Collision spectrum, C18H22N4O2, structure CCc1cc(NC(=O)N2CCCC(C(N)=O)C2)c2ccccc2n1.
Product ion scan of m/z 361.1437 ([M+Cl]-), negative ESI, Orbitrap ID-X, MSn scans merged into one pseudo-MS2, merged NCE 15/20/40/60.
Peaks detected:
mz                        Relative intensity [%]
---------------------------------------------------
41.9984                   13
58.0297                   23
127.0878                  100
171.0928                  32
325.1663                  71
